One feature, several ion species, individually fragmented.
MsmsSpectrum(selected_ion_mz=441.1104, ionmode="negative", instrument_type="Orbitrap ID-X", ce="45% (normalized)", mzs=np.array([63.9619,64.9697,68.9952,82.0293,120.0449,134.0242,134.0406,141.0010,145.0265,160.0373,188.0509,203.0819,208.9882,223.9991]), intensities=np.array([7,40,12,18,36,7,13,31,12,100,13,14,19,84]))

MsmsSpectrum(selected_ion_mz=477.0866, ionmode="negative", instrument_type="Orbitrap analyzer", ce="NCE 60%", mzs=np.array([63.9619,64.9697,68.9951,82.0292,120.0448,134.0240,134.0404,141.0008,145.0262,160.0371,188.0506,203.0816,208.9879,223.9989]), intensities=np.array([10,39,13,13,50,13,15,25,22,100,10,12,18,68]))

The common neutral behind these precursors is 442.1177 from 441.1104 as [M-H]-; 442.1172 from 477.0866 as [M+Cl]-.
Chemical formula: C20H21F3N2O4S. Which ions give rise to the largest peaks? from the [M+Cl]- precursor, 82.0292 C4H4NO-; 68.9951 CF3-; 64.9697 HO2S-; 63.9619 O2S-. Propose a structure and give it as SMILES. CCOc1ccc(N2CC(CNS(=O)(=O)c3ccccc3C(F)(F)F)CC2=O)cc1.
